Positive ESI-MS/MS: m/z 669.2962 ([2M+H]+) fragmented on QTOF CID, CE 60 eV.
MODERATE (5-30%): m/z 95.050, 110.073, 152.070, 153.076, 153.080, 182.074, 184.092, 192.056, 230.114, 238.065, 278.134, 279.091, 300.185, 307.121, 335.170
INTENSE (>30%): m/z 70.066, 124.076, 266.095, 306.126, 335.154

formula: C18H23ClN2O2
smiles: CCc1ccc(Cl)c(CC)c1NC(=O)C1CC(=O)N(C2CC2)C1
